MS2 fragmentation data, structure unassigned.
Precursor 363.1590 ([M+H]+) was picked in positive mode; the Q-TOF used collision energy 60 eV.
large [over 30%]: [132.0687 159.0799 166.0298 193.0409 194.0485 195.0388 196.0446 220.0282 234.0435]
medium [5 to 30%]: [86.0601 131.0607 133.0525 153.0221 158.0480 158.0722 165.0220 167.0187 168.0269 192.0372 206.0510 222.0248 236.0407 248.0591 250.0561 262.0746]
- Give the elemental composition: C18H23ClN4O2
- Please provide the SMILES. CC(C)(C)C(=O)NCCCC(=O)Nc1ccc(-n2ccnc2)c(Cl)c1
